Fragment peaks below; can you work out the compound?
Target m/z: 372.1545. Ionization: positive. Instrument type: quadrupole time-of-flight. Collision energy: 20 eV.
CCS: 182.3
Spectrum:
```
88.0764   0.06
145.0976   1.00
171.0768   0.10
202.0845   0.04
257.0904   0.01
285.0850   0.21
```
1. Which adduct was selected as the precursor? [M+H]+
2. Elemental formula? C17H20F3N3O3
3. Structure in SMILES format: O=C(NCC(=O)N1CCOCC1)NC1CC1c1ccccc1C(F)(F)F
